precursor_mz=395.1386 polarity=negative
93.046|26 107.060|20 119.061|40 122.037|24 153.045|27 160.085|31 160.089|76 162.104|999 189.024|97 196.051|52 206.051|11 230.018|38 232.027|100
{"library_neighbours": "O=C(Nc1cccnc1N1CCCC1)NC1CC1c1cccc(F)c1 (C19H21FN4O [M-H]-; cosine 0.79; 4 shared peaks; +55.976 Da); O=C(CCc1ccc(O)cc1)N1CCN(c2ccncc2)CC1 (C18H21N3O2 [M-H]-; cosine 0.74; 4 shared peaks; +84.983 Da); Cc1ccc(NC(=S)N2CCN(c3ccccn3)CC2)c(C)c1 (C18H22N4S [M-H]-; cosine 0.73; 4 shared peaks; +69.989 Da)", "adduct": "[M-H]-", "formula": "C20H21ClN6O", "smiles": "Cc1cc(NC(=O)N2CCC(c3ccncn3)CC2)nn1-c1ccc(Cl)cc1", "instrument": "Bruker timsTOF Pro 2", "collision_energy": "40 eV", "ccs": "208.6"}
